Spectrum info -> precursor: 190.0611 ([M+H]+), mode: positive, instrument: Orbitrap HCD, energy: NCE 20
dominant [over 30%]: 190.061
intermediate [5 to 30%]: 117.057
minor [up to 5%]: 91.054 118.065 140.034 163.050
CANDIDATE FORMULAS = C9H7N3O2 (0.0 ppm), C6H11ClF3N (+3.2 ppm), C4H10F3N3S (-4.9 ppm)
FORMULA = C9H7N3O2
